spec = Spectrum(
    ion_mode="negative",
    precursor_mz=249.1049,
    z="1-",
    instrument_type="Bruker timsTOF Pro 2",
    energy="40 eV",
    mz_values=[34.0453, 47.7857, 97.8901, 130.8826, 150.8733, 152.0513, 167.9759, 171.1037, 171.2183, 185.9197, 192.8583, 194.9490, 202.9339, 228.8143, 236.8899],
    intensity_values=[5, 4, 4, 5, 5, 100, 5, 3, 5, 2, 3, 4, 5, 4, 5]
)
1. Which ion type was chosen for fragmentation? [M-H]-
2. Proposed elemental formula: C13H15FN2O2
3. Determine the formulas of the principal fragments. 152.0513 C8H7FNO-
4. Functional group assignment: amide; lactam; benzene ring; aryl fluoride
5. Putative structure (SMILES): Cc1cc(C(=O)NC2CCC(=O)NC2)ccc1F
6. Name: 4-fluoro-3-methyl-N-(6-oxopiperidin-3-yl)benzamide
